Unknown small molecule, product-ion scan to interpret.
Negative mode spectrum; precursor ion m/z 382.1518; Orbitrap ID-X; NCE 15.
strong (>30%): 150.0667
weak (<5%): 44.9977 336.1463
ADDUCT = [M+HCOO]-
NEUTRAL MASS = 337.1539
PRECURSOR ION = C19H20N5O4-
FRAGMENTS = 336.1463 C18H18N5O2-; 150.0667 C7H8N3O-
NEUTRAL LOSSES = CH2O2 (formic acid from the adduct) to 336.1463
FORMULA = C18H19N5O2
RDBE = 12
GROUPS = amide; benzene ring; pyrazole
SMILES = c12[nH]nc(C(=O)NC(C)Cc3nc(-c4ccccc4)no3)c1CCC2
